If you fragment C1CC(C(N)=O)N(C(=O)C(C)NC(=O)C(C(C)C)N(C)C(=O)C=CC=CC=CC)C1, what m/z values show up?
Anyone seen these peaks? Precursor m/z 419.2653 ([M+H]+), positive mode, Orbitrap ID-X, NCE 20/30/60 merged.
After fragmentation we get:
| m/z | rel. int. |
|---|---|
| 55.054 | 7 |
| 70.065 | 23 |
| 86.096 | 100 |
| 91.054 | 8 |
| 93.070 | 16 |
| 121.065 | 38 |
| 157.134 | 8 |
| 185.129 | 46 |
| 235.145 | 40 |
| 288.171 | 13 |
| 306.182 | 8 |
| 419.266 | 11 |
